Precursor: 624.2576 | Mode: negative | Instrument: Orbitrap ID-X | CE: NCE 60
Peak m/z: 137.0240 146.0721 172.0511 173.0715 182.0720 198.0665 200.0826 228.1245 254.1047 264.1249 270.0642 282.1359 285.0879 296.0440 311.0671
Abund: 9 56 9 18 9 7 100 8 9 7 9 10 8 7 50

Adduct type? [M-H]-. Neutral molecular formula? C33H35N7O6. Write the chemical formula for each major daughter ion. 282.1359 C15H16N5O-; 264.1249 C15H14N5-; 254.1047 C13H12N5O-; 173.0715 C10H9N2O-. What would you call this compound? CHMFL-BMX-078. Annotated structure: C=CC(=O)Nc1cc(Nc2ncc(C(=O)Nc3cc(NC(=O)c4cc(OC)c(OC)c(OC)c4)ccc3C)c(NC)n2)ccc1C.
